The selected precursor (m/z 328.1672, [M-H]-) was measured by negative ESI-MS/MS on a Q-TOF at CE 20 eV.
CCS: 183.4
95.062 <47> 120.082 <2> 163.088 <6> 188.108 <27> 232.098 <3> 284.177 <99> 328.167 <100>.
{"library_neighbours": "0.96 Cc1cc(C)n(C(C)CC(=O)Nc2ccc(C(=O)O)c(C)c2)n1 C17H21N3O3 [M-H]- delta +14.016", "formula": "C18H23N3O3", "smiles": "Cc1cc(C)n(C(C)CC(=O)Nc2cc(C(=O)O)c(C)cc2C)n1"}
